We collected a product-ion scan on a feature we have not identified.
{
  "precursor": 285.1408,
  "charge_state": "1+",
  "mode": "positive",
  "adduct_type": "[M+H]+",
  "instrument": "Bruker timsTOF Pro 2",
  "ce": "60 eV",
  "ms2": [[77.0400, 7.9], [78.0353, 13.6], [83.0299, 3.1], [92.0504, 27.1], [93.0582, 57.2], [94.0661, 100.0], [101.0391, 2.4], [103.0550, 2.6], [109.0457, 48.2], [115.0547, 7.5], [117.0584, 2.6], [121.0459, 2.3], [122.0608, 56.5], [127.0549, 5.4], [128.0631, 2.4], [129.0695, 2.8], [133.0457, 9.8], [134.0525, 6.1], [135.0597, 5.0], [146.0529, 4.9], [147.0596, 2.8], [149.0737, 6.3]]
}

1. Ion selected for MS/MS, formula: C17H18FN2O+
2. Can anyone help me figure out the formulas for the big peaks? 133.0457 C9H6F+, 122.0608 C7H8NO+, 109.0457 C7H6F+
3. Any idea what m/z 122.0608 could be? C7H8NO+
4. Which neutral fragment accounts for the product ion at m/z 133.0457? C8H12N2O
5. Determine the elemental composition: C17H17FN2O
6. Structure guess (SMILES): Cc1ccc(C(=O)N2CCC(c3ccc(F)cc3)C2)cn1
